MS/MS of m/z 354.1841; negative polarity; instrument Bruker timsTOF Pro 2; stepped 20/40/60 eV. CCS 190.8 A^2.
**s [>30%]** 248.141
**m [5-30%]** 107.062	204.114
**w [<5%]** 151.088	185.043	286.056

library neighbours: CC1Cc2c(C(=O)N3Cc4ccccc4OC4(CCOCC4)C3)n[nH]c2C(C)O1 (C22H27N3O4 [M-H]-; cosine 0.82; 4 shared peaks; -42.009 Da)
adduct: [M-H]-
formula: C20H25N3O3
fragments: 107.062 C6H7N2-
smiles: CC1Cc2c(C(=O)N3Cc4ccccc4OC(C)(C)C3)n[nH]c2C(C)O1
